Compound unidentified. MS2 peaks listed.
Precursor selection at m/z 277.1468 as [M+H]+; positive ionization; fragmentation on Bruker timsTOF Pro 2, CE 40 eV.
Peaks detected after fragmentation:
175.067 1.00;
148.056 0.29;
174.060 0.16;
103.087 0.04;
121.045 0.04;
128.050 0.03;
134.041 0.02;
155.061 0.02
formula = C14H17FN4O
groups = amide; tertiary amine; benzene ring; imidazole; aryl fluoride
name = 2-(dimethylamino)-N-[(4-fluorophenyl)(1H-imidazol-2-yl)methyl]acetamide
smiles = CN(C)CC(=O)NC(c1ccc(F)cc1)c1ncc[nH]1
